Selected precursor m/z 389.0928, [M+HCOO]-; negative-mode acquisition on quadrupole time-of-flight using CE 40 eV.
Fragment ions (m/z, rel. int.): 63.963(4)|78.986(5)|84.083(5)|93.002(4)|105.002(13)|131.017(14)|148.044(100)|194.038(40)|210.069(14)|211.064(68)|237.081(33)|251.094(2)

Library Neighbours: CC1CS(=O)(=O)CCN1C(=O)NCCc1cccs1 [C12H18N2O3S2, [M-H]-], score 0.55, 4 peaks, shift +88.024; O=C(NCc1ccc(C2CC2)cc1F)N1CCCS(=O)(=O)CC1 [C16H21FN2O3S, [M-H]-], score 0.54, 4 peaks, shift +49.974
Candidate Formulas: C17H22Cl2O3 (0.0 ppm), C15H21ClN2O3S (-4.5 ppm), C16H16F4N2S (-7.1 ppm), C16H13FN4O4 (+7.3 ppm), C16H21FO3S2 (+8.7 ppm); 93 CHNOPSFCl formulas within 10 ppm
Formula: C15H21ClN2O3S
Fragments: 210.069 C11H13ClNO-, 194.038 C10H9ClNO-, 148.044 C5H10NO2S-, 131.017 C5H7O2S-, 105.002 C3H5O2S-
Smiles: CC1CS(=O)(=O)CCN1C(=O)NCCCc1cccc(Cl)c1
